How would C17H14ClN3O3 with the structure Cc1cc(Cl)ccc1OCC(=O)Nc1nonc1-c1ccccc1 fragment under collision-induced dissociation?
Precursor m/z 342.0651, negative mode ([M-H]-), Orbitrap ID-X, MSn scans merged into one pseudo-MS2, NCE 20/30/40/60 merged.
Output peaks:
141.0110 999
165.0223 35
223.0277 52
239.0223 59
342.0643 136
